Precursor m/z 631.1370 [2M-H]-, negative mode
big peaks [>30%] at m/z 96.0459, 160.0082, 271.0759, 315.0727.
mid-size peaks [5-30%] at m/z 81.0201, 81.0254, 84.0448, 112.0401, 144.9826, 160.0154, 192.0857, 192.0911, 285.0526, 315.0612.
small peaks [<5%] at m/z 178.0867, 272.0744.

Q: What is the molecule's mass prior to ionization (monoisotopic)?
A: 316.0729
Q: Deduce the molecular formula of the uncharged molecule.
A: C12H16N2O6S
Q: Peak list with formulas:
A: 271.0759 C11H15N2O4S-; 178.0867 C10H12NO2-; 160.0082 C5H6NO3S-; 112.0401 C5H6NO2-; 96.0459 C5H6NO-; 84.0448 C4H6NO-
Q: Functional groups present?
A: carboxylic acid; amide; sulfonamide; pyrrolidine; furan
Q: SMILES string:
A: CNS(=O)(=O)c1ccc(C(=O)N2CCC(C)(C(=O)O)C2)o1
Q: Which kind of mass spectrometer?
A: Bruker timsTOF Pro 2
Q: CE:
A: 60 eV
Q: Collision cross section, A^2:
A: 224.7
